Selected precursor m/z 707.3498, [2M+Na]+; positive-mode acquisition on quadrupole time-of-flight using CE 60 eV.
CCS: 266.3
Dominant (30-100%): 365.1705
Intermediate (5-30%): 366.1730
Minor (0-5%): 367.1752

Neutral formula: C17H22N6O2
